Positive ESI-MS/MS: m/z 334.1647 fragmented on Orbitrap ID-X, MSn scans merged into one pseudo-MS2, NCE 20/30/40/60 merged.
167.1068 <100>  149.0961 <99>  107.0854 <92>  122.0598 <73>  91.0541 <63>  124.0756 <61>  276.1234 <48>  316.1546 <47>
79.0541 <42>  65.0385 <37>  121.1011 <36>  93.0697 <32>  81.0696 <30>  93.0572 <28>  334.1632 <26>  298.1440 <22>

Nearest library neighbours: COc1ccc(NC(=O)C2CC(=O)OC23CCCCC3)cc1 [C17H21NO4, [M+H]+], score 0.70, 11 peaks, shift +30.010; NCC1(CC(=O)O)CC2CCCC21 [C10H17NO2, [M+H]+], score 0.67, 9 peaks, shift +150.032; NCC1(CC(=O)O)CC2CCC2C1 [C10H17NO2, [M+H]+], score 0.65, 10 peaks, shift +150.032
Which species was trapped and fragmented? [M+H]+
Neutral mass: 333.1576
Formula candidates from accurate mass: C18H23NO5 (-0.6 ppm), C13H24ClN5O3 (+2.0 ppm), C11H23N7O3S (-2.7 ppm), C19H27NS2 (-3.2 ppm); 20 CHNOPSFCl formulas within 5 ppm
What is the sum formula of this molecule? C18H23NO5
Class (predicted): Anilides
What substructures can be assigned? lactone; amide; methoxy; benzene ring
SMILES: COc1ccc(NC(=O)C2CC(=O)OC23CCOC(C)(C)C3)cc1
